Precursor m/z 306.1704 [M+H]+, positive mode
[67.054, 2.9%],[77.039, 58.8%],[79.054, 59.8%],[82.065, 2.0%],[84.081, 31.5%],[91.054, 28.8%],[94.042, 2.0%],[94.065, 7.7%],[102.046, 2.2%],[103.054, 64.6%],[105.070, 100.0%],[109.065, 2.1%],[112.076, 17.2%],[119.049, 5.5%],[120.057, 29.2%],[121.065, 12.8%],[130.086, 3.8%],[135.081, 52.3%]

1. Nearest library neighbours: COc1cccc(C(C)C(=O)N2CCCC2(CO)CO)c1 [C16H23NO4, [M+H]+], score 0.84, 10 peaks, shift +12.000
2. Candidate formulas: C17H23NO4 (+1.4 ppm), C15H25F2NOS (+2.1 ppm), C11H24N5O3P (+4.7 ppm), C7H22ClF2N9 (-7.7 ppm), C14H27NO4S (-9.7 ppm); 18 CHNOPSFCl formulas within 10 ppm
3. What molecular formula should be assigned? C17H23NO4
4. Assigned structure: COc1cccc(C(C)CC(=O)N2CCC(C(=O)O)CC2)c1
5. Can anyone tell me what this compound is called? 1-[3-(3-methoxyphenyl)butanoyl]piperidine-4-carboxylic acid
6. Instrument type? Bruker timsTOF Pro 2
7. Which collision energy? 60 eV
8. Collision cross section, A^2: 173.8
